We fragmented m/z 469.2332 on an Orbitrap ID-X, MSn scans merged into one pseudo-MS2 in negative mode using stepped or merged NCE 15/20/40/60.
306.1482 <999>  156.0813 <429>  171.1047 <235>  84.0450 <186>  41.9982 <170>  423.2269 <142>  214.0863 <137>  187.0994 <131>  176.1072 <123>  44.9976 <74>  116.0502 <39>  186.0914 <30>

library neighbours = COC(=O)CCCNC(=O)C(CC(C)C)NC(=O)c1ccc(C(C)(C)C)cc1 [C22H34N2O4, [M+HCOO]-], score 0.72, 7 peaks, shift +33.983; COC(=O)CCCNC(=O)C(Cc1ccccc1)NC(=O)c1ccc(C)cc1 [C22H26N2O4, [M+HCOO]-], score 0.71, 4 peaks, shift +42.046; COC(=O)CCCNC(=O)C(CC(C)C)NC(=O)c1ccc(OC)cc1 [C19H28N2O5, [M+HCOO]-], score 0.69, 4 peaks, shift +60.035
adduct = [M+HCOO]-
neutral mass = 424.2362
formula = C25H32N2O4
smiles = C(Cc1ccccc1)(NC(=O)c1ccc(C(C)(C)C)cc1)C(=O)NCCCC(=O)OC
